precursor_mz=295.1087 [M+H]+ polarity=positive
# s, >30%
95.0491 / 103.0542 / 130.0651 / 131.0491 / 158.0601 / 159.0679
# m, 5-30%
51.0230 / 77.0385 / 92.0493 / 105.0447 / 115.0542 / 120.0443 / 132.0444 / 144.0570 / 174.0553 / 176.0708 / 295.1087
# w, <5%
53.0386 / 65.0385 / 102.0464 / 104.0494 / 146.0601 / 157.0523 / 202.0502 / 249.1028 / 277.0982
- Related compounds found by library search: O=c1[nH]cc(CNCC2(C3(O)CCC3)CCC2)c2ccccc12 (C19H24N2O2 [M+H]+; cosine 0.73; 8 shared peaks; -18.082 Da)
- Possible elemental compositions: C6H17ClF2N6O3 (-1.5 ppm), C11H19ClF4O2 (+1.5 ppm), C9H16ClFN6O2 (+2.4 ppm), C17H14N2O3 (+3.3 ppm); 19 CHNOPSFCl formulas within 5 ppm
- What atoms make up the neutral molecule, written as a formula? C17H14N2O3
- Assigned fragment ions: 159.0679 C10H9NO+; 158.0601 C10H8NO+; 131.0491 C9H7O+; 130.0651 C9H8N+; 95.0491 C6H7O+
- From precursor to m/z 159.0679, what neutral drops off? C7H6NO2
- Diagnostic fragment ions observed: 77.0385 = phenyl
- Compound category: Organoheterocyclic compounds > Benzopyrans > 1-benzopyrans
- Functional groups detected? amide, benzene ring
- In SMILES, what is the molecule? O=C(Nc1ccccc1)C12CC1C(=NO)c1ccccc1O2
- Proposed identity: PHCCC
- MS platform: Orbitrap ID-X, MSn scans merged into one pseudo-MS2
- Which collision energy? merged NCE 20/30/40/60
